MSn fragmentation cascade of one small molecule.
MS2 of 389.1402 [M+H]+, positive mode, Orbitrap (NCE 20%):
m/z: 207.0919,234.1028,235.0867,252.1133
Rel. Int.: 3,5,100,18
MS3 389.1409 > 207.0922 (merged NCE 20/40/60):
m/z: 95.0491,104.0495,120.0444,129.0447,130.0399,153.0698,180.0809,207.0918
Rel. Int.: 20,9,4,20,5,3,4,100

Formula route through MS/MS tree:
C22H18FN4O2+ -(C8H7FN2O2)-> C14H11N2+
Formula	C22H17FN4O2
Smiles	O=C(Nc1ccccc1F)NC1N=C(c2ccccc2)c2ccccc2NC1=O
